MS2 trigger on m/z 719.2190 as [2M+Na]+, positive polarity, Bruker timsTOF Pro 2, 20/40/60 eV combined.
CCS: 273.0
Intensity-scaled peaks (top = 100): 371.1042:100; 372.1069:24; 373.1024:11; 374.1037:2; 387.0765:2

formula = C17H20N2O4S
